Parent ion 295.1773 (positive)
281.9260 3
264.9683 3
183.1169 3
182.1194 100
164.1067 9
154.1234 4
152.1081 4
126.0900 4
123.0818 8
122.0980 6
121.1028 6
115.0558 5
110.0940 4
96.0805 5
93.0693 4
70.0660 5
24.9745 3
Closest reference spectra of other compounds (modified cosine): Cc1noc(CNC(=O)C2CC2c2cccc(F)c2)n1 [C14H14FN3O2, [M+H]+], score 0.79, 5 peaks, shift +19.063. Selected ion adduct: [M+H]+. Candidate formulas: C14H22N4O3 (+2.8 ppm), C14H30O2S2 (+4.4 ppm), C8H23N8O2P (+6.3 ppm), C14H22F4N2 (-6.4 ppm), C9H20F2N8O (-9.5 ppm); 14 CHNOPSFCl formulas within 10 ppm. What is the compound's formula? C14H22N4O3. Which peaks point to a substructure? 70.0660 = pyrrolinium (proline/pyrrolidine immonium). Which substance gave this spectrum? N-[(4-methyl-1,2,5-oxadiazol-3-yl)methyl]-3-(oxan-4-yl)pyrrolidine-1-carboxamide. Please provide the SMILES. Cc1nonc1CNC(=O)N1CCC(C2CCOCC2)C1. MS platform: Bruker timsTOF Pro 2. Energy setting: 20/40/60 eV combined. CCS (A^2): 245.4.
